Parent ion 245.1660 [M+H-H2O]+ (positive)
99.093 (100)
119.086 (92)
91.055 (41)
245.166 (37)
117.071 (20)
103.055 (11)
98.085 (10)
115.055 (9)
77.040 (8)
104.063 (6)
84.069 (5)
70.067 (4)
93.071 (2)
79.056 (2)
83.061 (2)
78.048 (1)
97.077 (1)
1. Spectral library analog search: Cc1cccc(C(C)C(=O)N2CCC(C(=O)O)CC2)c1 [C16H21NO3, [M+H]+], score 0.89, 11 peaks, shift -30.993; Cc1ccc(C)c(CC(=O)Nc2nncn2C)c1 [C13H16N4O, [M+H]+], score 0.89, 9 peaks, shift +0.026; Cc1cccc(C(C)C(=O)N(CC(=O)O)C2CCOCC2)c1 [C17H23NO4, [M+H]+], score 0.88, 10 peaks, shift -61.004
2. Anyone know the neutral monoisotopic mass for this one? 262.1681
3. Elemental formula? C15H22N2O2
4. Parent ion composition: C15H21N2O+
5. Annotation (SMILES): Cc1cccc(OCCC(=O)N2CCC(N)C2)c1C
6. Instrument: Bruker timsTOF Pro 2
7. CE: stepped 20/40/60 eV
8. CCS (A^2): 178.8
